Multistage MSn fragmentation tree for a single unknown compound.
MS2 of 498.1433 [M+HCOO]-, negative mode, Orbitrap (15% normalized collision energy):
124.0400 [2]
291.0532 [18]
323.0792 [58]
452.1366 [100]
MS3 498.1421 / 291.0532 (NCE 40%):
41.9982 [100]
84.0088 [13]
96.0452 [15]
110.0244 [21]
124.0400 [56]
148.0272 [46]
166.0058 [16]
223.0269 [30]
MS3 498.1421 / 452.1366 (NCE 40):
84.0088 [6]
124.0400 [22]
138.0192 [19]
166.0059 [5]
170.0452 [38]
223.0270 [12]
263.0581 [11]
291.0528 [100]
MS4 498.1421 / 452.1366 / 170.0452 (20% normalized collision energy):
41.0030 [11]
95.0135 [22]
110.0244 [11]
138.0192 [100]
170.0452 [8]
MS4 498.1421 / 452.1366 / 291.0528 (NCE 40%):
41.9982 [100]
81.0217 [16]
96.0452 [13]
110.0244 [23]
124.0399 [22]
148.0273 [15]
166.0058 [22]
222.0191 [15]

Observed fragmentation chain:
C25H25ClN3O6-, minus C11H13NO3 gives C14H12ClN2O3-
C25H25ClN3O6-, minus CH2O2 gives C24H23ClN3O4-, minus C17H15ClN2 gives C7H8NO4-
C25H25ClN3O6-, minus CH2O2 gives C24H23ClN3O4-, minus C10H11NO gives C14H12ClN2O3-
FORMULA	C24H24ClN3O4
SMILES	COC(=O)C(Cc1c[nH]c2ccccc12)NC(=O)C1CC(=O)N(Cc2ccc(Cl)cc2)C1
